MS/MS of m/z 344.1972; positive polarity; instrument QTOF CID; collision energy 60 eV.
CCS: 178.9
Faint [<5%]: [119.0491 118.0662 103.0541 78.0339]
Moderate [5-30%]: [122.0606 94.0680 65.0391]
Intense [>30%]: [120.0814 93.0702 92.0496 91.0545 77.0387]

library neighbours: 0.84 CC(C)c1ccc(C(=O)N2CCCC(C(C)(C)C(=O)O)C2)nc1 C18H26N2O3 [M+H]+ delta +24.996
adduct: [M+H]+
candidate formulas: C19H25N3O3 (+1.0 ppm), C14H26ClN7O (+3.5 ppm), C14H31F2N3S2 (-8.2 ppm), C16H29N3O3S (-8.9 ppm); 38 CHNOPSFCl formulas within 10 ppm
formula: C19H25N3O3
precursor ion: C19H26N3O3+
fragments: 120.0814 C8H10N+; 93.0702 C7H9+; 92.0496 C6H6N+; 91.0545 C7H7+; 77.0387 C6H5+
smiles: COc1ncccc1CNC(=O)NCc1ccccc1COC(C)C
